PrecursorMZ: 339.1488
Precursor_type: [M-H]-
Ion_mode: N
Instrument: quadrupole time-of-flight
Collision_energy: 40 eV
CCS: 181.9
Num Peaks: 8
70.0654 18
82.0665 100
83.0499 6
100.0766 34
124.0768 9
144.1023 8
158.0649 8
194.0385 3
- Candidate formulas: C17H25ClN2O3 (+2.1 ppm), C15H21F5N2O (-3.9 ppm), C15H22ClFN6 (-5.2 ppm), C10H22ClFN8O2 (+6.6 ppm); 50 CHNOPSFCl formulas within 10 ppm
- Candidate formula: C17H25ClN2O3
- Write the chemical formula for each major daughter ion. 194.0385 C10H9ClNO-; 144.1023 C7H14NO2-; 124.0768 C7H10NO-; 100.0766 C5H10NO-; 83.0499 C5H7O-; 82.0665 C5H8N-; 70.0654 C4H8N-
- Any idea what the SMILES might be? CCC(NC(=O)N1CCOCC1CC(C)O)c1cccc(Cl)c1
- Substance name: N-[1-(3-chlorophenyl)propyl]-3-(2-hydroxypropyl)morpholine-4-carboxamide
